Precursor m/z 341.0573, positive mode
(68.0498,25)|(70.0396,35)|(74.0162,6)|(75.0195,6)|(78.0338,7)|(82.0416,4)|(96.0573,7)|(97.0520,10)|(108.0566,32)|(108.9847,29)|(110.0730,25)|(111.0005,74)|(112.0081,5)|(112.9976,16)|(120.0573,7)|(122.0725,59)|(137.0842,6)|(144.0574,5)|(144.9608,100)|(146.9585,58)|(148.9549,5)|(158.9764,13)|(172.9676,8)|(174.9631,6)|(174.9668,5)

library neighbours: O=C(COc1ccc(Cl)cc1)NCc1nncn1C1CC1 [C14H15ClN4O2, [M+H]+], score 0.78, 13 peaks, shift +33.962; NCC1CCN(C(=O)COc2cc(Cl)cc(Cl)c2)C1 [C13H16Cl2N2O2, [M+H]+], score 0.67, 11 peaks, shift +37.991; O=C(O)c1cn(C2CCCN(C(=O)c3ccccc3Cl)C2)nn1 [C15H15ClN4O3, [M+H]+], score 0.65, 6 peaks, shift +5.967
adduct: [M+H]+
formula: C14H14Cl2N4O2
precursor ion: C14H15Cl2N4O2+
fragments: 158.9764 C7H5Cl2+; 144.9608 C6H3Cl2+; 111.0005 C6H4Cl+; 110.0730 C5H8N3+; 108.9847 C6H2Cl+; 97.0520 C3H5N4+; 96.0573 C4H6N3+; 70.0396 C2H4N3+
rdbe: 9
name: N-[(4-cyclopropyl-4H-1,2,4-triazol-3-yl)methyl]-2-(3,5-dichlorophenoxy)acetamide
smiles: O=C(COc1cc(Cl)cc(Cl)c1)NCc1nncn1C1CC1
instrument: Bruker timsTOF Pro 2
collision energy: 60 eV
ccs: 173.8
